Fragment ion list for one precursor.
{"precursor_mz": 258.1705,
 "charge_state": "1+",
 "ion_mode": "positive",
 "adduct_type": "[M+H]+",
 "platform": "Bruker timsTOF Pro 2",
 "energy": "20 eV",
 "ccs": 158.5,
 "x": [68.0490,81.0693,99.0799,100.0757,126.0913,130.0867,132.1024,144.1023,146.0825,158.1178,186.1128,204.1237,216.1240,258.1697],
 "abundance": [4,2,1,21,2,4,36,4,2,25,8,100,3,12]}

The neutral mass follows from [M+H]+ as 258.1705 - 1.0073 = 257.1632 Da.
Candidates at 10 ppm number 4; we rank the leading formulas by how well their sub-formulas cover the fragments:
C13H23NO4 +2.0 ppm, 97%
C11H20FN5O -7.6 ppm, 14%
C14H19N5 -3.2 ppm, 4%
C14H24FNS +7.3 ppm, 2%
The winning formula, C13H23NO4, shows a +2.0 ppm deviation and RDBE 3.
Observed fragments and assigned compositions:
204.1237 C9H18NO4+, loss of C4H6
186.1128 C9H16NO3+, loss of C4H8O
158.1178 C8H16NO2+, loss of C5H8O2
132.1024 C6H14NO2+, loss of C7H10O2
130.0867 C6H12NO2+, loss of C7H12O2
100.0757 C5H10NO+, loss of C8H14O3
68.0490 C4H6N+, loss of C9H18O4
Assign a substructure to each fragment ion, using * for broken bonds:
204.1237 *OC(C)C(=O)N1CC(OC)C(OC)C1
186.1128 *C(C)C(=O)N1CC(OC)C(OC)C1
132.1024 *N1CC(OC)C(OC)C1
130.0867 *N1CC(OC)C(OC)C1
Hence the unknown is COC1CN(C(=O)C(C)OCC2CC2)CC1OC, corresponding to C13H23NO4.
Remember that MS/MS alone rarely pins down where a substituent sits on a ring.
